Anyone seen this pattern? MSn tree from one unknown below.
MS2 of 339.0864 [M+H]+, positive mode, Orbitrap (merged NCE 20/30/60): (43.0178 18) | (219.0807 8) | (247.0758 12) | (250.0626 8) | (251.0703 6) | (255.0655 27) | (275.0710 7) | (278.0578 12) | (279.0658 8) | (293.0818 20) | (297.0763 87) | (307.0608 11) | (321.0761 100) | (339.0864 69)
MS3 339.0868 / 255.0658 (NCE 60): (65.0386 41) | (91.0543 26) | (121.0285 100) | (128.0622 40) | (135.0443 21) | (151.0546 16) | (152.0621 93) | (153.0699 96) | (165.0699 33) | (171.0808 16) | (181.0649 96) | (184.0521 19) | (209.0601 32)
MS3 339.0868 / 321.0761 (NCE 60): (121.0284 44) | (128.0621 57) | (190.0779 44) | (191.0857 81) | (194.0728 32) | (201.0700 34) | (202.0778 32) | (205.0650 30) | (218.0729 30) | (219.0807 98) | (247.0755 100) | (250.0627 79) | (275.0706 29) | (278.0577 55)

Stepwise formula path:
C19H15O6+, minus C4H4O2 gives C15H11O4+
C19H15O6+, minus H2O gives C19H13O5+
1. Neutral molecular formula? C19H14O6
2. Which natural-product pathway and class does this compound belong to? Polyketides / Polycyclic aromatic polyketides
3. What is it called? Rabelomycin
4. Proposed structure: c1ccc2c(c1O)C(=O)c1c(O)cc3c(c1C2=O)C(=O)CC(C)(O)C3
5. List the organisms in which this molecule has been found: Streptomyces venezuelae, Streptomyces olivaceus
